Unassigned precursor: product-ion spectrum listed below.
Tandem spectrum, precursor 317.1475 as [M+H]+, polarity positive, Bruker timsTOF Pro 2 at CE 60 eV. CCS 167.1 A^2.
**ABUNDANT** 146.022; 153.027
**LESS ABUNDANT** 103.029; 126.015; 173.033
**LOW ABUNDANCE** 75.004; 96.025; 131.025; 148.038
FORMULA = C15H19F3N2O2
SMILES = O=C(NCCOC1CCCCC1)c1ncccc1C(F)(F)F
